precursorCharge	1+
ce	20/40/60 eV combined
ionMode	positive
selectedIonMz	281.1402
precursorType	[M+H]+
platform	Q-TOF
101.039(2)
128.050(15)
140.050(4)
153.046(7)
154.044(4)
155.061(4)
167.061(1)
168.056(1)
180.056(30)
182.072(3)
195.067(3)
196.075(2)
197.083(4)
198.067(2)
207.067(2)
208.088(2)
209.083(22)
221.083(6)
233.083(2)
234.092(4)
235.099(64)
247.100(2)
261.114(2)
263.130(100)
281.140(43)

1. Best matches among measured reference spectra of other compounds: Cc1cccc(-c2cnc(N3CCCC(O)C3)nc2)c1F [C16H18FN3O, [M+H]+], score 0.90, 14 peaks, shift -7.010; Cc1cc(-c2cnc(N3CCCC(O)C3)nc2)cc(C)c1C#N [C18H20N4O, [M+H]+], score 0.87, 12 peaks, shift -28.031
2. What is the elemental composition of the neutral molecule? C16H16N4O
3. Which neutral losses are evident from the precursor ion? H2O (water) to 263.130
4. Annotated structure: N#Cc1ccc(-c2cnc(N3CCCC(O)C3)nc2)cc1
5. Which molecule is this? 4-[2-(3-hydroxypiperidin-1-yl)pyrimidin-5-yl]benzonitrile
